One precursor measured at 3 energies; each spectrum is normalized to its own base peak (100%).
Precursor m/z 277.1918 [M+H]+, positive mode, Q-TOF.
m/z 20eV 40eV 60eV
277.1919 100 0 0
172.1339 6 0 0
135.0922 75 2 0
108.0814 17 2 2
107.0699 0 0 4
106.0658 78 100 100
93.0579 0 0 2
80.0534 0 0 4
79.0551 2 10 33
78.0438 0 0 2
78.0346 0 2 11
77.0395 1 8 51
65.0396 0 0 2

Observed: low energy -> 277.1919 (C16H25N2O2+) base peak; high energy -> 106.0658 (C7H8N+) base peak.
Fragments	135.0922 C8H11N2+; 108.0814 C7H10N+; 106.0658 C7H8N+; 79.0551 C6H7+; 78.0346 C5H4N+; 77.0395 C6H5+
Formula	C16H24N2O2
Smiles	COC(=O)C1(CNCc2cccnc2C)CCCCC1
